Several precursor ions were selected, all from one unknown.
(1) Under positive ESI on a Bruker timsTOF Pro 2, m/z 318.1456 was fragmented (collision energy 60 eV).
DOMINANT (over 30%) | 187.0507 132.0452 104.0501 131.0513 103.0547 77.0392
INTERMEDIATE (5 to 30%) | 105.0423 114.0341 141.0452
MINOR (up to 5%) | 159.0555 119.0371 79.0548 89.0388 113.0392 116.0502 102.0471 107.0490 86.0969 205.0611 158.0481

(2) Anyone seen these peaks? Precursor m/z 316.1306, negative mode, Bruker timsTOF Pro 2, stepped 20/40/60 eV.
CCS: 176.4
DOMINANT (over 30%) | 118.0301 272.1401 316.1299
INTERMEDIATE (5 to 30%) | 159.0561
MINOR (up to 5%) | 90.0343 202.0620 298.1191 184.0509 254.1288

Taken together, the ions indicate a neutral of 317.1383 from 318.1456 as [M+H]+, 317.1379 from 316.1306 as [M-H]-.
Q: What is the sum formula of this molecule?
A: C16H19N3O4
Q: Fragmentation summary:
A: from the [M+H]+ precursor, 187.0507 C10H7N2O2+, 159.0555 C9H7N2O+, 141.0452 C9H5N2+, 104.0501 C7H6N+, 77.0392 C6H5+
Q: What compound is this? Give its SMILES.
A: C(C)C(C)C(NC(=O)c1cc(-c2ccccc2O)[nH]n1)C(=O)O
